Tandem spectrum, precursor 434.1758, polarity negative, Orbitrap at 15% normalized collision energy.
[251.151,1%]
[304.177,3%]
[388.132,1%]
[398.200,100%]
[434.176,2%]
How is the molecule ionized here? [M+Cl]-
Neutral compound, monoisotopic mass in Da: 399.2071
Formulas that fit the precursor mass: C18H30ClF4N3 (-0.1 ppm), C21H26FN5O2 (-1.6 ppm), C18H35F2NO2S2 (-3.3 ppm), C23H30ClN3O (-3.4 ppm); 32 CHNOPSFCl formulas within 5 ppm
Molecular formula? C21H26FN5O2
Please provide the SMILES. CC(=O)NC(Cc1c[nH]c2cc(F)ccc12)C(=O)Nc1cc(CC(C)(C)C)[nH]n1
